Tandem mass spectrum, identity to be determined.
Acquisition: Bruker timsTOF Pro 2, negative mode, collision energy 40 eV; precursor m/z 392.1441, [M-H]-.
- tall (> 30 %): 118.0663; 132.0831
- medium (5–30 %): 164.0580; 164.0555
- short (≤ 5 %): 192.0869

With [M-H]- as the ion type, we get M = 392.1441 + 1.0073 = 393.1514.
Accurate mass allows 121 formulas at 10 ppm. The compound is C22H23N3O2S (+0.7 ppm, 13 rings plus double bonds).
The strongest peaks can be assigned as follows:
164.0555 C9H10NS-, loss of C13H12N2O2
132.0831 C9H10N-, loss of C13H12N2O2S
118.0663 C8H8N-, loss of C14H14N2O2S
The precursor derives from N-[2-methyl-5-(1,3-oxazol-2-yl)phenyl]-2-phenyl-2-(thiomorpholin-4-yl)acetamide (C22H23N3O2S), SMILES c1ccccc1C(C(=O)Nc1cc(-c2ncco2)ccc1C)N1CCSCC1.
